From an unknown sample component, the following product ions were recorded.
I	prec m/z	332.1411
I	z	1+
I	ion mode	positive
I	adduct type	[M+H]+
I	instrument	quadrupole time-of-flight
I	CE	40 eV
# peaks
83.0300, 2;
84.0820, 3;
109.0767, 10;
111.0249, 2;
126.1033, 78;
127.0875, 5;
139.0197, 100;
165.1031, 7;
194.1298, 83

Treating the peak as [M+H]+ leaves a neutral of 332.1411 - 1.0073 = 331.1338 Da.
Note: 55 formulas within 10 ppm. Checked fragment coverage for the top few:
C14H19F2N3O4 -1.6 ppm, 100%
C17H18FN3O3 +1.8 ppm, 100%
C11H20F3N3O5 -5.1 ppm, 100%
The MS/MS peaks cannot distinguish C17H18FN3O3 from C14H19F2N3O4. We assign C17H18FN3O3 (+1.8 ppm error, RDBE 10).
Fragment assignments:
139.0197 C7H4FO2+, loss of C10H15N3O
126.1033 C6H12N3+, loss of C11H7FO3
Putative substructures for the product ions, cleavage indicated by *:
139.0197 *C(=O)c1c(O)cccc1F
Solution: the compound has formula C17H18FN3O3 and SMILES C1CCN(C(=O)c2c(O)cccc2F)CC1c1noc(C2CC2)n1.
